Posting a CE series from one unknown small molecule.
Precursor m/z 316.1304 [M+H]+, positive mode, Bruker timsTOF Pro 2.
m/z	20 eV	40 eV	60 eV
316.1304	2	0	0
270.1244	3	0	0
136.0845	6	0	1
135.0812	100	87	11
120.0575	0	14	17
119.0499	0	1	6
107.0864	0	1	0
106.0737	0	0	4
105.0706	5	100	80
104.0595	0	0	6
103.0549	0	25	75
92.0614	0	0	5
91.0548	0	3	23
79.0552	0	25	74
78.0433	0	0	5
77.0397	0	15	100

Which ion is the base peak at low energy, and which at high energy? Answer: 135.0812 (C9H11O+) and 77.0397 (C6H5+), respectively.
Major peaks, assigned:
135.0812 C9H11O+; 120.0575 C6H6N3+; 105.0706 C8H9+; 103.0549 C8H7+; 91.0548 C7H7+; 79.0552 C6H7+; 77.0397 C6H5+
Empirical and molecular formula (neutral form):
C16H17N3O4
Report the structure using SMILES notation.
COc1ccccc1CCN(C)C(=O)c1cnc(C(=O)O)cn1
